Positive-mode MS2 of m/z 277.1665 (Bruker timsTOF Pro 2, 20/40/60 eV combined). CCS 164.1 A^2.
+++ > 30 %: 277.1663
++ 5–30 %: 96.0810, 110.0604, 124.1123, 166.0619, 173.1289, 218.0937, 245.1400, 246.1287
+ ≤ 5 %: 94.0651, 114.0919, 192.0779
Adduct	[M+H]+
Formula	C14H20N4O2
Precursor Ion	C14H21N4O2+
Neutral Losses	CH4O (methanol) to 245.1400
Smiles	COC(=O)c1cnc(N2CCC3CCN(C)CC32)nc1
